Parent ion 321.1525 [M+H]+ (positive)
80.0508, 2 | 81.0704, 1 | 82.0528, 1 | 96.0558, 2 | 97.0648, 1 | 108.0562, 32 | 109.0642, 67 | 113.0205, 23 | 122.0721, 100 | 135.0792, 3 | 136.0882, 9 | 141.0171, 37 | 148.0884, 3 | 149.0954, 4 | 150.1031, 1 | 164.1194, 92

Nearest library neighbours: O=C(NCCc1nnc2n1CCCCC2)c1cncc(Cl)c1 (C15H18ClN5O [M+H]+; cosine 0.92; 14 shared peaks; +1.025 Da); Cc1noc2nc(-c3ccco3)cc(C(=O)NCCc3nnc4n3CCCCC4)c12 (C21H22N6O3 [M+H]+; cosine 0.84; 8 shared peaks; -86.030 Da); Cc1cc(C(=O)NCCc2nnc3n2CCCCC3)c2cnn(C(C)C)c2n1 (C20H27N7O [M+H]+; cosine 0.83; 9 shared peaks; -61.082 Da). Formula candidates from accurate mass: C11H24N6OS2 (-0.2 ppm), C18H22ClFN2 (-1.0 ppm), C16H18F2N4O (+1.1 ppm), C14H23F2N2O2P (-4.1 ppm), C14H26ClN2O2P (+9.9 ppm); 38 CHNOPSFCl formulas within 10 ppm. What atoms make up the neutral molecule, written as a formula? C16H18F2N4O. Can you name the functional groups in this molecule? amide, benzene ring, aryl fluoride. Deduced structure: O=C(NCCc1nnc2n1CCCCC2)c1cc(F)ccc1F. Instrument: Bruker timsTOF Pro 2. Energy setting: 60 eV. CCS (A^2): 174.8.
